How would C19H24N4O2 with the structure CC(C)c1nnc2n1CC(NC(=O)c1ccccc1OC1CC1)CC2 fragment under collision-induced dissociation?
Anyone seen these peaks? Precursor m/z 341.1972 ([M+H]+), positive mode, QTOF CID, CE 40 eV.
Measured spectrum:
[
164.119 -> I=100
182.130 -> I=47
133.029 -> I=44
221.177 -> I=42
115.055 -> I=28
133.065 -> I=19
105.071 -> I=17
138.103 -> I=15
161.061 -> I=13
179.130 -> I=12
117.071 -> I=11
341.198 -> I=10
121.029 -> I=10
148.088 -> I=9
125.095 -> I=9
207.125 -> I=8
162.104 -> I=7
122.072 -> I=6
149.095 -> I=6
152.119 -> I=6
]
Collision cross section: 184.6
